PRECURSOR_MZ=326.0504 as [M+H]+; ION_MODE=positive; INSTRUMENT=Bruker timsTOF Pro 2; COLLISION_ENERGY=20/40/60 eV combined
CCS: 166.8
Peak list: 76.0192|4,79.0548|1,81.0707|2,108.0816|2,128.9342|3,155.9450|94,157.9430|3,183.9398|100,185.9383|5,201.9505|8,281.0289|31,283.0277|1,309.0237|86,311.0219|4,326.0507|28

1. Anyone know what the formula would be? C13H16BrN3O2
2. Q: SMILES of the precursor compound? c1ncc(C(=O)N2CC(C(N)=O)CCC2C)cc1Br
3. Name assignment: 1-(5-bromopyridine-3-carbonyl)-6-methylpiperidine-3-carboxamide
